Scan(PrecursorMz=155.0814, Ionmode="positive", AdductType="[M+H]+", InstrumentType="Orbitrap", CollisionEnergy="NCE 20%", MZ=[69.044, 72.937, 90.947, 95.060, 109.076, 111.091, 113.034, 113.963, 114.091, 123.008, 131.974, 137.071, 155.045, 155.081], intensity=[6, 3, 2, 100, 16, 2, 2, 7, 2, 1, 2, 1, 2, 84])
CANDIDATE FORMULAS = C7H10N2O2 (-0.7 ppm)
FORMULA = C7H10N2O2
FRAGMENTS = 109.076 C6H9N2+, 95.060 C5H7N2+, 69.044 C3H5N2+
GROUPS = carboxylic acid; pyrazole
NAME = 3-(1-methyl-1H-pyrazol-4-yl)propanoic acid
SMILES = Cn1cc(CCC(=O)O)cn1
